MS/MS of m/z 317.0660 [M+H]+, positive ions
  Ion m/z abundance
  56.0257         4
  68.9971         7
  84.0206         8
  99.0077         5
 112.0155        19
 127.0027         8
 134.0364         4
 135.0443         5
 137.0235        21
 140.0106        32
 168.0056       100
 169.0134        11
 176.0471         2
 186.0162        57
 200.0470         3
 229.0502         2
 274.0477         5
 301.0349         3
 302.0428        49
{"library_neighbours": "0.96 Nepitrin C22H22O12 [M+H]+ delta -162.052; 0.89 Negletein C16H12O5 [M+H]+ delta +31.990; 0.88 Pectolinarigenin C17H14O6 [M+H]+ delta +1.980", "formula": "C16H12O7", "fragments": "302.0428 C15H10O7+, 274.0477 C14H10O6+, 135.0443 C8H7O2+, 134.0364 C8H6O2+", "class": "Flavonoids / O-methylated flavonoids", "np_class": "Shikimates and Phenylpropanoids; Flavonoids", "smiles": "COc1c(O)cc2oc(-c3ccc(O)c(O)c3)cc(=O)c2c1O", "name": "6-Methoxyluteolin", "main_family": "Asteraceae", "instrument": "Orbitrap ID-X", "collision_energy": "60% (normalized)"}
